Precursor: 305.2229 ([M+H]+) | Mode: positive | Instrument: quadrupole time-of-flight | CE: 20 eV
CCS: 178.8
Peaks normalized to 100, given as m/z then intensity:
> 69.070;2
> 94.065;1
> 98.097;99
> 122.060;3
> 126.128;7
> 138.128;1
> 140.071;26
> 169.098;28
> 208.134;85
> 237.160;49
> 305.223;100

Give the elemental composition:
C18H28N2O2
Structure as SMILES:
C=CCN(C(=O)C1CC(=O)N(C2CCCC2)C1)C1CCCC1
Compound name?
N,1-dicyclopentyl-5-oxo-N-(prop-2-en-1-yl)pyrrolidine-3-carboxamide
